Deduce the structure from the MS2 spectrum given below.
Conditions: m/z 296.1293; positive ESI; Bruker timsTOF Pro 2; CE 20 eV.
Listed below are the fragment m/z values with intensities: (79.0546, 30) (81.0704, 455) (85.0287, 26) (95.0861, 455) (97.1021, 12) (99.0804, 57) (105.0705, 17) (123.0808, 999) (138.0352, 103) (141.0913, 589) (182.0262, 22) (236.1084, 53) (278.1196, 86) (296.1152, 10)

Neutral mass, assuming [M+H]+: 296.1293 - 1.0073 = 295.1220 Da.
Accurate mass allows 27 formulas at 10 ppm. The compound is C15H18FNO4 (+0.1 ppm, 7 rings plus double bonds).
Given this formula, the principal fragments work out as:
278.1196 C15H17FNO3+, loss of water (H2O)
141.0913 C8H13O2+, loss of C7H6FNO2
138.0352 C7H5FNO+, loss of C8H14O3
123.0808 C8H11O+, loss of C7H8FNO3
99.0804 C6H11O+, loss of C9H8FNO3
95.0861 C7H11+, loss of C8H8FNO4
81.0704 C6H9+, loss of C9H10FNO4
Structural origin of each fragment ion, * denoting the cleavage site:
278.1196 *C(=O)c1ccc(NC(=O)CCC2CCC(C)O2)c(F)c1
141.0913 *C(=O)CCC1CCC(C)O1
99.0804 *CC1CCC(C)O1
Identified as CC1CCC(CCC(=O)Nc2ccc(C(=O)O)cc2F)O1 (molecular formula C15H18FNO4).
